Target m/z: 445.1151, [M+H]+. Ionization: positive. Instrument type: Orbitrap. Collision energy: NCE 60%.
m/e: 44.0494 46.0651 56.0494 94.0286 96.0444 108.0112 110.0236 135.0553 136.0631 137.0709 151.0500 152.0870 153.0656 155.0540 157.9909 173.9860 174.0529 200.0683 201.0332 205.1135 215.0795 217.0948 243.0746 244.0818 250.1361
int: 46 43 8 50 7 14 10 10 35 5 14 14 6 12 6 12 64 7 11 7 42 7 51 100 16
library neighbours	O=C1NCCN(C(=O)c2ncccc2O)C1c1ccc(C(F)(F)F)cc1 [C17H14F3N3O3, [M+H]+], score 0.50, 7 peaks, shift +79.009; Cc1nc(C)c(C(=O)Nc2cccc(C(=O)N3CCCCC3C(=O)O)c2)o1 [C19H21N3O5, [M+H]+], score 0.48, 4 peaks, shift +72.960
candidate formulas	C18H19F3N4O4S (-0.2 ppm), C16H16N10O4S (+0.3 ppm), C19H23F2N2O4PS (-1.3 ppm), C12H20F3N8O3PS (+2.1 ppm), C15H20F4N4O5S (-2.8 ppm); 165 CHNOPSFCl formulas within 5 ppm
formula	C18H19F3N4O4S
fragments	243.0746 C11H10F3N2O+, 174.0529 C8H7F3N+, 94.0286 C5H4NO+
rdbe	10
groups	amide, lactam, sulfonamide, benzene ring, piperazine, trifluoromethyl
smiles	CN(C)S(=O)(=O)c1c[nH]c(C(=O)N2CCNC(=O)C2c2ccc(C(F)(F)F)cc2)c1
